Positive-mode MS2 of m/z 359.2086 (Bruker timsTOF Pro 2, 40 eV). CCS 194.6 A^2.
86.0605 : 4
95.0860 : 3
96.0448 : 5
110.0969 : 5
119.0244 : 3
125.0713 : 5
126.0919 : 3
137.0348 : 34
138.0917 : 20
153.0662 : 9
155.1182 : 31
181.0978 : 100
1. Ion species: [M+H]+
2. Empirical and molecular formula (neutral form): C19H26N4O3
3. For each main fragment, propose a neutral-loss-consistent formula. 181.0978 C9H13N2O2+, 155.1182 C8H15N2O+, 137.0348 C6H5N2O2+
4. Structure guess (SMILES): O=C(Nc1ccc(OC2CCCC2)nc1)N1CCC(N2CCCC2=O)C1
